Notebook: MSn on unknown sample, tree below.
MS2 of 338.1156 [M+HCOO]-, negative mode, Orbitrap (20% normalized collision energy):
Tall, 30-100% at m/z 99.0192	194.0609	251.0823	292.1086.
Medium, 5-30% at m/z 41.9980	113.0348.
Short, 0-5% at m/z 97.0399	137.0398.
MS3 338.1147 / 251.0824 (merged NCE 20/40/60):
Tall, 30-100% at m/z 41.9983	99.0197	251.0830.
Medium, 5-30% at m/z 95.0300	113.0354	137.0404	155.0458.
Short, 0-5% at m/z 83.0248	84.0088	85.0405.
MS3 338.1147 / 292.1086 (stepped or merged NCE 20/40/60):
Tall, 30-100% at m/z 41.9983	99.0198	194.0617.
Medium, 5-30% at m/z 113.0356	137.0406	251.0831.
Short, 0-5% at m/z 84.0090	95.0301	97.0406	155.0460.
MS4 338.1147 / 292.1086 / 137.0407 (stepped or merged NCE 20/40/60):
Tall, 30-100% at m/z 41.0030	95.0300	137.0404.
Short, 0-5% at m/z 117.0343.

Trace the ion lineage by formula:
C15H17FN3O5-, minus CH2O2 gives C14H15FN3O3-, minus C6H9N3O2 gives C8H6FO-
Q: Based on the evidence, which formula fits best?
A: C14H16FN3O3
Q: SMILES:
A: Cc1nocc1NC(=O)NCC(C)(O)c1ccc(F)cc1
